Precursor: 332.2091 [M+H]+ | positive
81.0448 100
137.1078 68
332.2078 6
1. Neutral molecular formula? C17H25N5O2
2. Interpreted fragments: 137.1078 C8H13N2+; 81.0448 C4H5N2+
3. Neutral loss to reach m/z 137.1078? C9H13N3O2
4. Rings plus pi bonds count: 8
5. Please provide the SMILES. Cc1nnc(C23COCC2CN(Cc2cnn(C(C)(C)C)c2)C3)o1
6. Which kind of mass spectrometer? Bruker timsTOF Pro 2
7. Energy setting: 20/40/60 eV combined
8. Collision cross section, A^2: 184.9
